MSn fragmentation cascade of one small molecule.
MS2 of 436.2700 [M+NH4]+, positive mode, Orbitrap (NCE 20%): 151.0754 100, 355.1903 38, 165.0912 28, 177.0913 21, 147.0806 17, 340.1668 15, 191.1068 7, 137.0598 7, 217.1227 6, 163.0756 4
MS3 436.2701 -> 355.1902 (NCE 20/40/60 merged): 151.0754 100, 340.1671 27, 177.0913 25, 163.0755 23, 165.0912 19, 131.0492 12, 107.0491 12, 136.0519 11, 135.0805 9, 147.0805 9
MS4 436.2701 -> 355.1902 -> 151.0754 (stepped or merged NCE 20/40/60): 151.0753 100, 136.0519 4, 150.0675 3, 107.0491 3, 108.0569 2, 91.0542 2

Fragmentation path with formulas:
C24H38NO6+ -(C2H11NO2)-> C22H27O4+ -(C13H16O2)-> C9H11O2+
Chemical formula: C24H34O6
Chemical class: Lignans, neolignans and related compounds > Dibenzylbutane lignans
NPClassifier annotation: Shikimates and Phenylpropanoids > Lignans
Library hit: Phyllanthin
Top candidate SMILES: COCC(Cc1ccc(OC)c(OC)c1)C(COC)Cc1ccc(OC)c(OC)c1
Genus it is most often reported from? Phyllanthus
